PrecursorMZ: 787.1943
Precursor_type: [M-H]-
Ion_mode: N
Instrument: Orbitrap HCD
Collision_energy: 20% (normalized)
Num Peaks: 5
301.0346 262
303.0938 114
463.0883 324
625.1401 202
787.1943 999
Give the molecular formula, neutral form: C33H40O22. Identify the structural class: Phenylpropanoids and polyketides / Flavonoids. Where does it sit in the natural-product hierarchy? Shikimates and Phenylpropanoids / Flavonoids. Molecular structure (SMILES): O=c1c(OC2OC(CO)C(O)C(O)C2O)c(-c2ccc(O)c(O)c2)oc2cc(OC3OC(COC4OC(CO)C(O)C(O)C4O)C(O)C(O)C3O)cc(O)c12. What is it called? Quercetin 3-O-beta-D-glucose-7-O-beta-D-gentiobioside.
